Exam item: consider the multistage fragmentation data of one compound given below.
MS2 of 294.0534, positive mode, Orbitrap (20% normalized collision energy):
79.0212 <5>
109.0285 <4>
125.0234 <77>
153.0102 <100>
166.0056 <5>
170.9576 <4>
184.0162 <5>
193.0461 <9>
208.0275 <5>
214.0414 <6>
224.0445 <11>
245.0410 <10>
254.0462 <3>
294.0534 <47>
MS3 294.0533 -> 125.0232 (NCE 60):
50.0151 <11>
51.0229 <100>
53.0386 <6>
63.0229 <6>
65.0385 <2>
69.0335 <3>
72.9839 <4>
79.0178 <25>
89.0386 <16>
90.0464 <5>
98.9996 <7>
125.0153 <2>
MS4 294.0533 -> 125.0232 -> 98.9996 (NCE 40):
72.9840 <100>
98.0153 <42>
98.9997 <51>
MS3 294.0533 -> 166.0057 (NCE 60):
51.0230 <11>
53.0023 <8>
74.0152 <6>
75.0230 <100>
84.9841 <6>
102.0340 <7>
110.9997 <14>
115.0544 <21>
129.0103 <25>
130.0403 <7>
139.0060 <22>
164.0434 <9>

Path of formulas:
C14H13ClNO4+ -(C8H8ClNO)-> C6H5O3+
C14H13ClNO4+ -(C6H8O3)-> C8H5ClNO+
What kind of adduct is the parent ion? [M+H]+. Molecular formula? C14H12ClNO4. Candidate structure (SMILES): Cc1cc(Cl)ccc1C(=O)NCc1ccc(C(=O)O)o1.
